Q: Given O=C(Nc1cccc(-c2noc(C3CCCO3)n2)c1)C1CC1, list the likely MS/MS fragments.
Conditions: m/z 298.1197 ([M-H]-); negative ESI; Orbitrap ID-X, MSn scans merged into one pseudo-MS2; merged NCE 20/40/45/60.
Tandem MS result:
+++ (>30%)	139.0512 [C6H7N2O2-]	158.0357 [C8H4N3O-]	298.1190 [C16H16N3O3-]
++ (5-30%)	40.0065 [CN2-]	41.9984 [CNO-]	68.0015 [C2N2O-]	115.0302 [C7H3N2-]	132.0566 [C7H6N3-]	200.0823 [C11H10N3O-]
+ (<5%)	41.0144 [CHN2-]	65.0144 [C3HN2-]	131.0488 [C7H5N3-]
